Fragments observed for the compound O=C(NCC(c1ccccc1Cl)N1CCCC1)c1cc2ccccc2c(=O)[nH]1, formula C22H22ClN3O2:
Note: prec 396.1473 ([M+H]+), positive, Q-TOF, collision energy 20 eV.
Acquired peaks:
325.0748 100
396.1483 60
172.0397 13
308.0485 8
72.0815 3
144.0447 2
